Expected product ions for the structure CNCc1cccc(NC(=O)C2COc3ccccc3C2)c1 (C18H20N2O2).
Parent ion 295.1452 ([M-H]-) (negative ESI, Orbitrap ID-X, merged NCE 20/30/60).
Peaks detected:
41.0028 7 "C2HO-"
119.0496 26 "C8H7O-"
133.0652 14 "C9H9O-"
135.0921 2 "C8H11N2-"
147.0450 100 "C9H7O2-"
295.1463 4
